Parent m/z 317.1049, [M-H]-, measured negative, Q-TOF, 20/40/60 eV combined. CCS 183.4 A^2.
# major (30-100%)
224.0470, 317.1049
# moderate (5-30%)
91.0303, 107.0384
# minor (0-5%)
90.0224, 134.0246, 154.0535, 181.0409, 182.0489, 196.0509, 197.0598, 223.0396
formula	C18H14N4O2
smiles	N#Cc1c[nH]c(C(=O)Nc2cccc(OCc3ccncc3)c2)c1
